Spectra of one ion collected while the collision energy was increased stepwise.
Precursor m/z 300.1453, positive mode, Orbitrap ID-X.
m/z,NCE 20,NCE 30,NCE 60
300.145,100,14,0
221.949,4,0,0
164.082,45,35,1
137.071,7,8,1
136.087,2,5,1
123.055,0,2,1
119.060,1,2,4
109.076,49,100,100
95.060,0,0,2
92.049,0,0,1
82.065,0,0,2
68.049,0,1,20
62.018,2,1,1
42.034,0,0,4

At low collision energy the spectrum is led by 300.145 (C15H18N5O2+); at high energy, 109.076 (C6H9N2+) takes over.
Adduct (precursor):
[M+H]+
Key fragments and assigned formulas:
164.082 C8H10N3O+, 109.076 C6H9N2+
State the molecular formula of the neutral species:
C15H17N5O2
Top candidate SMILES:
Cc1nn(C)cc1CC(=O)Nc1cn(C)nc1-c1ccco1
